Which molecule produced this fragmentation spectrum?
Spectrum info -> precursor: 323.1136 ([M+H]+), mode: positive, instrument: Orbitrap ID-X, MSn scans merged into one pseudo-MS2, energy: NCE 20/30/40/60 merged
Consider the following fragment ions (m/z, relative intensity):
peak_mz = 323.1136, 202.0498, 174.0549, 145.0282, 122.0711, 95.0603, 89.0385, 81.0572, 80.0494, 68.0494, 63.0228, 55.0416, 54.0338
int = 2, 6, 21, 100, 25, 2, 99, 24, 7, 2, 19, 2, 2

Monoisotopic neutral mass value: 322.1066. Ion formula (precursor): C17H15N4O3+. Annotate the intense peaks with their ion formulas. 145.0282 C9H5O2+; 122.0711 C6H8N3+; 89.0385 C7H5+. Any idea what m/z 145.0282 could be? C9H5O2+. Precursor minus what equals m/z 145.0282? C8H10N4O. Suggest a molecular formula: C17H14N4O3. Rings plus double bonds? 13. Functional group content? amide, benzene ring, furan. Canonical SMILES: Cn1cccc1-c1noc(CNC(=O)c2cc3ccccc3o2)n1.
